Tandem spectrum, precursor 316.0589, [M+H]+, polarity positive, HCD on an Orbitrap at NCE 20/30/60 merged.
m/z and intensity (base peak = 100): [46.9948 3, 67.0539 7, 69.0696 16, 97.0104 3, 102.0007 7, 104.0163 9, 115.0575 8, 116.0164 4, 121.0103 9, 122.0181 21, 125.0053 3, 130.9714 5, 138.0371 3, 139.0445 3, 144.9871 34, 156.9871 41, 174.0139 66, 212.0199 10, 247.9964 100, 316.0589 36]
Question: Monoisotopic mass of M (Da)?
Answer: 315.0518
Question: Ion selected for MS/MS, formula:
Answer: C14H19ClNOS2+
Question: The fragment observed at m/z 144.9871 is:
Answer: C6H6ClS+
Question: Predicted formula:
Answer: C14H18ClNOS2
Question: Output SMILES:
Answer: O=C(CSC1CCCC1)N1CCc2sc(Cl)cc2C1
